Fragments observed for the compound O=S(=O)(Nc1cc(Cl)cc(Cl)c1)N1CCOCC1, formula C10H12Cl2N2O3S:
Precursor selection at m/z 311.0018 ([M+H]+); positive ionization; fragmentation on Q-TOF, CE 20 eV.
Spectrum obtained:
-----
223.936,0.06
177.962,0.05
160.979,0.10
159.971,0.04 C6H4Cl2N+
150.022,1.00 C4H8NO3S+
136.023,0.03
87.070,0.08 C4H9NO+
86.060,0.79 C4H8NO+
84.044,0.33 C4H6NO+
-----
